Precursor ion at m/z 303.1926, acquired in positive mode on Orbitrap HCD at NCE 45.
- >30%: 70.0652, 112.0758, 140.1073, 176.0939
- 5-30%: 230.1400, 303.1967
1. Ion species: [M+H]+
2. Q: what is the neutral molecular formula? C15H22N6O
3. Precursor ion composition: C15H23N6O+
4. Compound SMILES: CC(=O)N(C)C1CCN(c2c(C)c(C)nc3ncnn23)CC1
